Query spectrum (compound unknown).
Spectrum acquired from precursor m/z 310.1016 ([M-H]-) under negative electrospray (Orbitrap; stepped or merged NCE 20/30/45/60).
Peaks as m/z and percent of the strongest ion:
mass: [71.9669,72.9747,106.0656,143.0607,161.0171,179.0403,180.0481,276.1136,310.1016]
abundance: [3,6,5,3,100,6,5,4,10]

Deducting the [M-H]- adduct from the precursor gives 310.1016 + 1.0073 = 311.1089 Da.
Mass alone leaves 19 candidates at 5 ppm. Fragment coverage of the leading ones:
C16H19ClFNO2 +0.1 ppm, 80%
C17H17N3OS -1.1 ppm, 100%
C11H16F3N3O4 -1.3 ppm, 80%
C10H14FN9S +3.8 ppm, 82%
C14H18FN3O2S -4.8 ppm, 100%
Fragment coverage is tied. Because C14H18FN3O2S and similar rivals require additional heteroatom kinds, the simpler C17H17N3OS is chosen (-1.1 ppm; RDBE 11).
Fragment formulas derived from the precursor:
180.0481 C9H10NOS-, loss of C8H6N2
179.0403 C9H9NOS-, loss of C8H7N2
161.0171 C8H5N2S-, loss of C9H11NO
106.0656 C7H8N-, loss of C10H8N2OS
72.9747 C2HOS-, loss of C15H15N3
71.9669 C2OS-, loss of C15H16N3
Conclusion: 2-[(1H-benzimidazol-2-ylmethyl)sulfanyl]-N-(4-methylphenyl)acetamide, C17H17N3OS, O=C(CSCc1nc2ccccc2[nH]1)Nc1ccc(C)cc1.
